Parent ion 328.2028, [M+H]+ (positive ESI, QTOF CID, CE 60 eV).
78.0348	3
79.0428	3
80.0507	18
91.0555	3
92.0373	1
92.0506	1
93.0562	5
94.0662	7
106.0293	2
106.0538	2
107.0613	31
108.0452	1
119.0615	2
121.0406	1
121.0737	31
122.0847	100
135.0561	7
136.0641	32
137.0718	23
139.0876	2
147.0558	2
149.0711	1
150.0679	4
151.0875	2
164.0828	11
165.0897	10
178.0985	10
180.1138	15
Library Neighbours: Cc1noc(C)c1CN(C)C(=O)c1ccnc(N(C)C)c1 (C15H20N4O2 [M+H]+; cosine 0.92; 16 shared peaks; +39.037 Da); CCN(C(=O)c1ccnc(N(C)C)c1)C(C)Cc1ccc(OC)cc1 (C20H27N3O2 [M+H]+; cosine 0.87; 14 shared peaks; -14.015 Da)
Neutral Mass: 327.1947
Formula: C19H25N3O2
Smiles: c1cc(C(=O)N(C)C(C)Cc2ccc(OC)cc2)cc(N(C)C)n1
